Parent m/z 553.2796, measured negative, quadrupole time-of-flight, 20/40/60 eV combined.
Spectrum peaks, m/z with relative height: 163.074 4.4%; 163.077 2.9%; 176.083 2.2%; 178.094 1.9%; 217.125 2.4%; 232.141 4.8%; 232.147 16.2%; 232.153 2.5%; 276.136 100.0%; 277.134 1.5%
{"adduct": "[2M-H]-", "formula": "C14H19N3O3", "fragments": "276.136 C14H18N3O3-; 232.147 C13H18N3O-", "smiles": "C1CC(C(=O)O)CN1c1nc(C2CC2)nc(C)c1OC"}
